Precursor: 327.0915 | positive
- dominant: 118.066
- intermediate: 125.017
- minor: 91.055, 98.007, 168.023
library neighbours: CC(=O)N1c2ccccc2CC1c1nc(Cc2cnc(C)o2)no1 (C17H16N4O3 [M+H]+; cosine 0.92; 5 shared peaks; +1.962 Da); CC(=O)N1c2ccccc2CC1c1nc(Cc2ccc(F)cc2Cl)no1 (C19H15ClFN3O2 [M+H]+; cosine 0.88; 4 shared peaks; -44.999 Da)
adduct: [M+H]+
candidate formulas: C10H13F3N4O5 (+1.3 ppm), C16H14N4O2S (+1.5 ppm), C14H16FN2O4P (+3.2 ppm), C16H11FN4O3 (+8.3 ppm); 83 CHNOPSFCl formulas within 10 ppm
formula: C16H14N4O2S
fragments: 118.066 C8H8N+; 98.007 C4H4NS+; 91.055 C7H7+
smiles: CC(=O)N1c2ccccc2CC1c1nc(Cc2cncs2)no1
name: 1-[(2S)-2-{3-[(1,3-thiazol-5-yl)methyl]-1,2,4-oxadiazol-5-yl}-2,3-dihydro-1H-indol-1-yl]ethan-1-one
instrument: Bruker timsTOF Pro 2
collision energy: 40 eV
ccs: 179.3
